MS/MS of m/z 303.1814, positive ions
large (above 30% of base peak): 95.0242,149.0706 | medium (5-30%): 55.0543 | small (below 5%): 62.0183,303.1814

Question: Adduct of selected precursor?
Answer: [M+H]+
Question: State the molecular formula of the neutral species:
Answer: C16H22N4O2
Question: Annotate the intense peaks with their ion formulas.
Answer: 149.0706 C8H9N2O+, 95.0242 C4H3N2O+, 55.0543 C4H7+
Question: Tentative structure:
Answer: c1(C(=O)N2CCCC3C(=O)N(C)CC32)cnn(C2CCC2)c1
Question: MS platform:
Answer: Orbitrap ID-X
Question: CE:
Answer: merged NCE 20/30/60
